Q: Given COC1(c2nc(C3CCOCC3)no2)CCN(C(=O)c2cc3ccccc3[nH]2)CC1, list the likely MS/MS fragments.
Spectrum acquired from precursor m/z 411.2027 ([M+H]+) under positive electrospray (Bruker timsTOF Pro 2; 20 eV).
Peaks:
strong (>30%): 411.203 [C22H27N4O4+] 379.177 [C21H23N4O3+] 144.045 [C9H6NO+]
medium (5-30%): 294.145 [C14H20N3O4+] 268.166 [C13H22N3O3+] 257.128 [C15H17N2O2+] 253.097 205.097 [C11H13N2O2+] 130.065
weak (<5%): 236.140 [C12H18N3O2+] 225.103 [C14H13N2O+] 139.087 [C7H11N2O+]
CCS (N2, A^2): 188.6
